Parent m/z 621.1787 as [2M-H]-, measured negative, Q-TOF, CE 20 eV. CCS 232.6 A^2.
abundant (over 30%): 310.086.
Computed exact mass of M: 311.0924. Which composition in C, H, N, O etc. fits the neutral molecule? C15H18ClNO4. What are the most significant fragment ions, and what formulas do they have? 310.086 C15H17ClNO4-.
